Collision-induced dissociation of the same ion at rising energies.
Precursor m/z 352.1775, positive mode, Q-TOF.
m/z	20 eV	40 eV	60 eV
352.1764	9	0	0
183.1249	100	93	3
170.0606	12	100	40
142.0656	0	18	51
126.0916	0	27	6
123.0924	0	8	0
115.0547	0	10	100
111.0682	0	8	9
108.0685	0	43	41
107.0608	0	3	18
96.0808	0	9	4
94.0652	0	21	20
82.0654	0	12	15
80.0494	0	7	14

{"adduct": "[M+H]+", "fragments": "183.1249 C8H15N4O+; 170.0606 C11H8NO+; 142.0656 C10H8N+; 108.0685 C6H8N2+; 107.0608 C6H7N2+; 82.0654 C5H8N+; 80.0494 C5H6N+", "formula": "C19H21N5O2", "smiles": "COC1CN(C(=O)c2c[nH]cc2-c2ccccc2)CC1c1cn(C)nn1"}
